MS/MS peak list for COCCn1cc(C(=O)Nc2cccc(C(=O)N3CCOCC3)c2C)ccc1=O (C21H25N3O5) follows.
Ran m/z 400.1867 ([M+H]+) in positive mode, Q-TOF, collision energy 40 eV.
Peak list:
High (>30%): 180.0660 [C9H10NO3+],281.0920 [C16H13N2O3+],368.1607 [C20H22N3O4+]
Mid (5-30%): 122.0240 [C6H4NO2+],148.0397 [C8H6NO2+],160.0394 [C9H6NO2+],228.0658 [C13H10NO3+],253.0972 [C15H13N2O2+],313.1189 [C17H17N2O4+]
CCS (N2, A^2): 191.9
